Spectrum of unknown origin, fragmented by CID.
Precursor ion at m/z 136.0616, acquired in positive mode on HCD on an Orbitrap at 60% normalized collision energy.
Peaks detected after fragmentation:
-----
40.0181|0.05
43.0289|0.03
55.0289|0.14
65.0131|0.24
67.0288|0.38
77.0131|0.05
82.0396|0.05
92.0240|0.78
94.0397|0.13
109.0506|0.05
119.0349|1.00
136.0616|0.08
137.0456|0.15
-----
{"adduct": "[M+H]+", "neutral_losses": "H3N (ammonia) to 119.0349", "formula": "C5H5N5", "np_class": "Alkaloids; Pseudoalkaloids", "groups": "imidazole; pyrimidine", "name": "adenine", "smiles": "Nc1ncnc2nc[nH]c12"}
